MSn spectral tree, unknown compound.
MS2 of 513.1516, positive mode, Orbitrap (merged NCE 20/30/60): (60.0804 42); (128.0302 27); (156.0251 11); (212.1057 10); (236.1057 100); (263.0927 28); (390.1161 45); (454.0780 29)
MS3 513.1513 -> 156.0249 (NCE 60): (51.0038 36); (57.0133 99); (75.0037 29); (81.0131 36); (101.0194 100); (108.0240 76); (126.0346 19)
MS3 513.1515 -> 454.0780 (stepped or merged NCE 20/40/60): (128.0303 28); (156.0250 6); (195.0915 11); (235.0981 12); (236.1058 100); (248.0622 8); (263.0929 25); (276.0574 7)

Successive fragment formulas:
C24H23F2N6O3S+ -(C3H9N)-> C21H14F2N5O3S+
{"adduct": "[M+H]+", "formula": "C24H22F2N6O3S", "class": "Organooxygen compounds / Carbonyl compounds", "smiles": "CCN(C)S(=O)(=O)Nc1ccc(F)c(C(=O)c2c[nH]c3ncc(-c4cnc(C5CC5)nc4)cc23)c1F"}
